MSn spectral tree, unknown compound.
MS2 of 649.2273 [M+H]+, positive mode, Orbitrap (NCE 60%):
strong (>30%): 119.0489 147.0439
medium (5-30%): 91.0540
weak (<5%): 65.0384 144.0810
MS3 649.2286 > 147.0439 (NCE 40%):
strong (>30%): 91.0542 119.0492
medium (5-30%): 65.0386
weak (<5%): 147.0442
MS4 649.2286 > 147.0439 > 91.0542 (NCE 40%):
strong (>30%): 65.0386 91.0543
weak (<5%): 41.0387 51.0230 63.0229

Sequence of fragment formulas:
C35H37O12+ -(C26H30O10)-> C9H7O2+ -(C2O2)-> C7H7+
formula: C35H36O12
class: Cinnamic acids and derivatives / Hydroxycinnamic acids and derivatives
smiles: CC1CC(OC2OC(COC(=O)C=Cc3ccc(O)cc3)C(OC(=O)C=Cc3ccc(O)cc3)C(O)C2O)Cc2cc(O)cc(O)c21
name: feroxin B
